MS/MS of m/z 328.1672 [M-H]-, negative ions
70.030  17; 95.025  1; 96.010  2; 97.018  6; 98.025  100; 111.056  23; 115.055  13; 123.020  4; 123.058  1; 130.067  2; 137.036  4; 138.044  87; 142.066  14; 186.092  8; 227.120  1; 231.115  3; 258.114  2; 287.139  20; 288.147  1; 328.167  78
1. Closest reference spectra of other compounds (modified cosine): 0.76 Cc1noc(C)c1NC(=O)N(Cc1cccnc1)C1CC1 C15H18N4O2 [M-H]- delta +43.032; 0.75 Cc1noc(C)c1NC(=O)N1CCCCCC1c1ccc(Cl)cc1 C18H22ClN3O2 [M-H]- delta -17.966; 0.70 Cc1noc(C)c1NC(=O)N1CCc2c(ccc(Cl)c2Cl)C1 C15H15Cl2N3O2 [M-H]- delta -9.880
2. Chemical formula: C18H23N3O3
3. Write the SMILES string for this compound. Cc1noc(C)c1NC(=O)N(CCCO)C1CCc2ccccc21
4. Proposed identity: 1-(2,3-dihydro-1H-inden-1-yl)-3-(3,5-dimethyl-1,2-oxazol-4-yl)-1-(3-hydroxypropyl)urea
5. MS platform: Bruker timsTOF Pro 2
6. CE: stepped 20/40/60 eV
7. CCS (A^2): 180.8
